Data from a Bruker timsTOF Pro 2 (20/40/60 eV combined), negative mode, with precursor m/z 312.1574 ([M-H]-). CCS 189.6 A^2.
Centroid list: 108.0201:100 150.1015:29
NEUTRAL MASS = 313.1651
PRECURSOR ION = C15H18N7O-
FRAGMENTS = 108.0201 C4H2N3O-
FORMULA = C15H19N7O
RDBE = 10
GROUPS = nitrile, urea, pyrazole
SMILES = CC(C)(C)c1ccc(NC(=O)Nc2ccn(CCC#N)n2)nn1
